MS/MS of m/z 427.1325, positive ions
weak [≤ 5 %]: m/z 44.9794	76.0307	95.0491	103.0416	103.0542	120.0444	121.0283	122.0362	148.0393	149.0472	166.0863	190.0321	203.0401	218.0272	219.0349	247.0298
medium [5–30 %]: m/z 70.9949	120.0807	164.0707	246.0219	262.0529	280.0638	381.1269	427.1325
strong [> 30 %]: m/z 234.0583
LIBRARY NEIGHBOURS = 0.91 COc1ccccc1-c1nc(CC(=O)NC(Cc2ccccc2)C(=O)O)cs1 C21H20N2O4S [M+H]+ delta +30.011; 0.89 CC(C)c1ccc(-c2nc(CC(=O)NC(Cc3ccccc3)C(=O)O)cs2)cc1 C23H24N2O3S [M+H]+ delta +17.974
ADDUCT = [M+H]+
CANDIDATE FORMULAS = C22H22N2O5S (+0.7 ppm), C11H26F3N6O2PS2 (+0.9 ppm), C10H25F2N6O6PS (-2.3 ppm), C20H27O6PS (-3.2 ppm), C17H22F4N2O4S (+3.7 ppm); 122 CHNOPSFCl formulas within 5 ppm
FORMULA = C22H22N2O5S
DIAGNOSTIC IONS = 120.0807 = phenylalanine immonium
SMILES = s1cc(CC(=O)NC(Cc2ccccc2)C(=O)O)nc1-c1ccc(OC)c(OC)c1
INSTRUMENT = Orbitrap ID-X, MSn scans merged into one pseudo-MS2
COLLISION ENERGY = stepped or merged NCE 20/30/40/60
